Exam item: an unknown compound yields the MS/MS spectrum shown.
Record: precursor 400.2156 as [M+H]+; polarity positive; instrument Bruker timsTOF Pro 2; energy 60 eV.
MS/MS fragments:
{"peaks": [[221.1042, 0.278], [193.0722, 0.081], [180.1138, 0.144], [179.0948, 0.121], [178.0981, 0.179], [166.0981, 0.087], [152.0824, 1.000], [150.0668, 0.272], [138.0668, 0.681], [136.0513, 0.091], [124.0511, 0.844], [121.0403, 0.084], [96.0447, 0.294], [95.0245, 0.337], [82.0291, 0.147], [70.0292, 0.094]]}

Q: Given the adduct [M+H]+, what is the neutral mass? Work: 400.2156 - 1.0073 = 399.2083 Da.
Candidate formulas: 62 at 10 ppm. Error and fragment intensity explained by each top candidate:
C18H27F2N5O3 +0.3 ppm, 100%
C19H31FN3O3P -1.0 ppm, 100%
C20H31ClFN3O2 -1.4 ppm, 100%
C21H26FN5O2 +3.2 ppm, 100%
C16H27ClFN9 +5.3 ppm, 100%
C21H26FN5O2 and C18H27F2N5O3 explain the fragments about equally well. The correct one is C21H26FN5O2 (+3.2 ppm, RDBE 11).
Explaining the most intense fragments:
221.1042 C10H13N4O2+, loss of C11H14FN
138.0668 C6H8N3O+, loss of C15H19FN2O
124.0511 C5H6N3O+, loss of C16H21FN2O
96.0447 C5H6NO+, loss of C16H21FN4O
95.0245 C4H3N2O+, loss of C17H24FN3O
82.0291 C4H4NO+, loss of C17H23FN4O
70.0292 C3H4NO+, loss of C18H23FN4O
Answer: 4-(4-ethoxypyrimidin-2-yl)-N-[(1R,2S)-2-(3-fluorophenyl)cyclopropyl]-1,4-diazepane-1-carboxamide; C21H26FN5O2; CCOc1ccnc(N2CCCN(C(=O)NC3CC3c3cccc(F)c3)CC2)n1
